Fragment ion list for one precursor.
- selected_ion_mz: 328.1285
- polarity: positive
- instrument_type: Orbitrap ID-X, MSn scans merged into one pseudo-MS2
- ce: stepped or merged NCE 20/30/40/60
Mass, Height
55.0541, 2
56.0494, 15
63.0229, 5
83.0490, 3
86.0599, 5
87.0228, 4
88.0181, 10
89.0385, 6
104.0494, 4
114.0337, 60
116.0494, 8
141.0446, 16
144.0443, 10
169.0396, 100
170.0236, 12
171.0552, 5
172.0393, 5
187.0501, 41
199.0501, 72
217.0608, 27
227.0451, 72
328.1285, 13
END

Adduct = [M+H]+
Neutral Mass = 327.1219
Precursor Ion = C17H18N3O4+
Formula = C17H17N3O4
Groups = amide, benzene ring, furan, pyrimidine
Smiles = O=C(Cn1cnc2c(oc3ccccc32)c1=O)NC1CCOCC1
